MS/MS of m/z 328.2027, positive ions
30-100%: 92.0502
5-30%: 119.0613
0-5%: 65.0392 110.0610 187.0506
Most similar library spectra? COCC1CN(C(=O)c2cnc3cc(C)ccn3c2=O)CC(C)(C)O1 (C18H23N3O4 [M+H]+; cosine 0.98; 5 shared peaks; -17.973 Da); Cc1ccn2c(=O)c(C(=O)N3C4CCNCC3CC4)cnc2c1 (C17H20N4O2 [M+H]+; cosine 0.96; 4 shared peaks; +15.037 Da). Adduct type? [M+H]+. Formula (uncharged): C19H25N3O2. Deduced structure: Cc1ccn2c(=O)c(C(=O)N3CCCC3CC(C)(C)C)cnc2c1. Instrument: Bruker timsTOF Pro 2. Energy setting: 60 eV. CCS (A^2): 181.2.
